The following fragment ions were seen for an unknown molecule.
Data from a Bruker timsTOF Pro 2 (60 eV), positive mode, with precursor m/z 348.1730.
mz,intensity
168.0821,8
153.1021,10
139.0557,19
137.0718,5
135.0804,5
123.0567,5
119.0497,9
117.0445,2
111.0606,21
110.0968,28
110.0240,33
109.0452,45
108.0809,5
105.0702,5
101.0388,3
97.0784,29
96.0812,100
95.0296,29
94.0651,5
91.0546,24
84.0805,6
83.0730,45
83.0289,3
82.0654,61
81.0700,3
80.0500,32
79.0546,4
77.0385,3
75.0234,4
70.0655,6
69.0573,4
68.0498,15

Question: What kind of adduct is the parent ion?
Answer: [M+H]+
Question: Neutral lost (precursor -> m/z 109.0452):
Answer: C11H17N3O3
Question: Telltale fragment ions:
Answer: 109.0452 = fluorobenzyl
Question: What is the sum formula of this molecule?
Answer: C18H22FN3O3
Question: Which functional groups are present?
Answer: amide, tertiary amine, benzene ring, piperidine, aryl fluoride
Question: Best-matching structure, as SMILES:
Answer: Cc1cc(C(=O)NC2CCN(CCOc3ccc(F)cc3)CC2)no1
